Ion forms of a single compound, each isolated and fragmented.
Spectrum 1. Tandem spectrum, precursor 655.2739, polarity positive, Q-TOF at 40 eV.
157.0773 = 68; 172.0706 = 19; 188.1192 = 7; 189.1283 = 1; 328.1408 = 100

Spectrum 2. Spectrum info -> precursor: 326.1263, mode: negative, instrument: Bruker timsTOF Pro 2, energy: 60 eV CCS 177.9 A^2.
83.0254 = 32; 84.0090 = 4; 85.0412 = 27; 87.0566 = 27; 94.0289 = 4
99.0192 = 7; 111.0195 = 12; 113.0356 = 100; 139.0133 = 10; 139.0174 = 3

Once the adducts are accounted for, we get 327.1333 from 655.2739 as [2M+H]+, 327.1336 from 326.1263 as [M-H]-.
What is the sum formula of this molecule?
C16H17N5O3
Major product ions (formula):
from the [2M+H]+ precursor, 328.1408 C16H18N5O3+; 188.1192 C11H14N3+; 172.0706 C6H10N3O3+; 157.0773 C10H9N2+
Proposed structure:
c1ccccc1-c1cc(CN(C)C(=O)CN2C(=O)CNC2=O)n[nH]1
